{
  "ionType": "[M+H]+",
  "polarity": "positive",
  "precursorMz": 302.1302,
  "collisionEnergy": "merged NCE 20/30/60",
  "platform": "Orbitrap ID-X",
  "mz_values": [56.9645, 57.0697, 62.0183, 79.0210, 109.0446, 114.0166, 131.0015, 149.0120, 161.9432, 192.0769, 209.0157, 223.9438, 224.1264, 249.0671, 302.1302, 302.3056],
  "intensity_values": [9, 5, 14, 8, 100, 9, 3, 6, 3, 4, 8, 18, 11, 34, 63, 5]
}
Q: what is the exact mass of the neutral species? 301.1227. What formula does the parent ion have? C16H17FN3O2+. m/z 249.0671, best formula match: C15H9N2O2+. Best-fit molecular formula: C16H16FN3O2. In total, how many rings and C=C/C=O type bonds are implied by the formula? 10. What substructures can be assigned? amide, benzene ring, pyrrolidine, aryl fluoride. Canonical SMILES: n1(Cc2cccc(F)c2)nc(C(=O)N2CCCC2)ccc1=O.
